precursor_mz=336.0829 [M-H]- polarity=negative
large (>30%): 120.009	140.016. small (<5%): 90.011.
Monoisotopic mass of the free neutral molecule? 337.0896. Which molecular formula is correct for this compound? C15H16FN3O3S. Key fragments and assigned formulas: 140.016 C6H3FNO2-, 120.009 C6H2NO2-. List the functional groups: amide, nitro, benzene ring, thiazole, aryl fluoride. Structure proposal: CCc1nc(CCNC(=O)c2ccc([N+](=O)[O-])cc2F)sc1C. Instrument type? Bruker timsTOF Pro 2. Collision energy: 40 eV. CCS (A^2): 182.3.
